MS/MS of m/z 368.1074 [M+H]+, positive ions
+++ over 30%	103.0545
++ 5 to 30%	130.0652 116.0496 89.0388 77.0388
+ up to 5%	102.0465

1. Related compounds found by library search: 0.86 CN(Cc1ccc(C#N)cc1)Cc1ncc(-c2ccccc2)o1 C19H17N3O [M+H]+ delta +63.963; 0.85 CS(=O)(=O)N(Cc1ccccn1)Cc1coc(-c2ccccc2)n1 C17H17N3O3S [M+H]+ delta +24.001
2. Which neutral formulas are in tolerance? C19H17N3O3S (+2.9 ppm), C13H19F2N3O5S (-3.3 ppm), C14H21ClF2N3O2P (-7.3 ppm), C16H19Cl2N5O (+9.4 ppm); 115 CHNOPSFCl formulas within 10 ppm
3. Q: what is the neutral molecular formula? C19H17N3O3S
4. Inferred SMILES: CN(Cc1coc(-c2ccccc2)n1)S(=O)(=O)Cc1ccccc1C#N
5. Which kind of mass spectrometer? Bruker timsTOF Pro 2
6. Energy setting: 60 eV
7. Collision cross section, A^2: 181.8
